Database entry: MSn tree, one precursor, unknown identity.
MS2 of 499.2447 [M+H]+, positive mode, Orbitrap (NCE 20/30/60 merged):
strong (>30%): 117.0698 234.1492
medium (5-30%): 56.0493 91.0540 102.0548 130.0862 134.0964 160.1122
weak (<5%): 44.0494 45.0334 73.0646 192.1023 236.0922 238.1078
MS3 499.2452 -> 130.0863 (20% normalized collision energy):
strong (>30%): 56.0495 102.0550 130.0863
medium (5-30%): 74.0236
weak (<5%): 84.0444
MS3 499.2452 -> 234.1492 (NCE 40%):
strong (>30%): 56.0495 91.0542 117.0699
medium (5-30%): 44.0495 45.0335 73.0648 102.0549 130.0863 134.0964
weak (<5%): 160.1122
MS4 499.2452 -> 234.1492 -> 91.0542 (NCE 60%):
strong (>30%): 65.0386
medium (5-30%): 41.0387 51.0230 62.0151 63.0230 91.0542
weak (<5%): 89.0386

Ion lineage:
C27H35N2O7+ -(C21H23NO5)-> C6H12NO2+
C27H35N2O7+ -(C13H15NO5)-> C14H20NO2+ -(C7H13NO2)-> C7H7+
- Which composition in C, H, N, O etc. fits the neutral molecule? C27H34N2O7
- Chemotaxonomic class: Carboxylic acids and derivatives / Amino acids, peptides, and analogues
- SMILES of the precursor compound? CCOC(=O)C(CCc1ccccc1)NC(C)C(=O)N1Cc2cc(OC)c(OC)cc2CC1C(=O)O
- What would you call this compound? Moexipril
